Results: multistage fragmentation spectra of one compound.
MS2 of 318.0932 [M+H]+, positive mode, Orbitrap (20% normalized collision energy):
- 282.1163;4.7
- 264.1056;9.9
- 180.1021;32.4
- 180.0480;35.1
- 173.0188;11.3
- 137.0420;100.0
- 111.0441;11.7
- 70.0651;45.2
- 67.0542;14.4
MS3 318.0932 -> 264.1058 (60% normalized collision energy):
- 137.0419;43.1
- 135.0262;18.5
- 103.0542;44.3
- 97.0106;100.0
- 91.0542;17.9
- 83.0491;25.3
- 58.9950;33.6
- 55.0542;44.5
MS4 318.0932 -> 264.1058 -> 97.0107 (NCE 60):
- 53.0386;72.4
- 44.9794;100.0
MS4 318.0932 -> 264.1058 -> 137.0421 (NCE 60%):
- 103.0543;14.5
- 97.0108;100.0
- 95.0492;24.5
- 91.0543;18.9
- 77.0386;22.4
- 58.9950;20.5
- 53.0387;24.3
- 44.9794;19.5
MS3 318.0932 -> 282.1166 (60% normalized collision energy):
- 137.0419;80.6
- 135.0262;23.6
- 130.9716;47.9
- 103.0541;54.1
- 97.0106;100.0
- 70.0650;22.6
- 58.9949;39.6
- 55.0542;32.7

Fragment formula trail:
C14H21ClNO3S+ -(ClH3O)-> C14H18NO2S+ -(C9H13NO2)-> C5H5S+
C14H21ClNO3S+ -(ClH3O)-> C14H18NO2S+ -(C6H9NO2)-> C8H9S+
C14H21ClNO3S+ -(ClH)-> C14H20NO3S+
Question: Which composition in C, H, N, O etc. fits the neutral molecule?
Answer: C14H20ClNO3S
Question: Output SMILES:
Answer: OC(C(=O)NCCCCc1ccc(Cl)s1)C1(O)CCC1
